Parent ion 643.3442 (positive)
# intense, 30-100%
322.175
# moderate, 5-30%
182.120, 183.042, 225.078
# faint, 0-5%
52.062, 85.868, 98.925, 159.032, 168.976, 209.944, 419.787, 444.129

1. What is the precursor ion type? [2M+H]+
2. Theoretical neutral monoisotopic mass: 321.1689
3. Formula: C16H23N3O4
4. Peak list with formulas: 322.175 C16H24N3O4+
5. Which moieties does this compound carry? carboxylic acid; amide; tertiary amine; pyrrolidine
6. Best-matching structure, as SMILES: C1(C(=O)O)CC2CCCCC2N1CCC(=O)Nc1cc(C)on1
7. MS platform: Bruker timsTOF Pro 2
8. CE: stepped 20/40/60 eV
9. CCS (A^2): 231.2
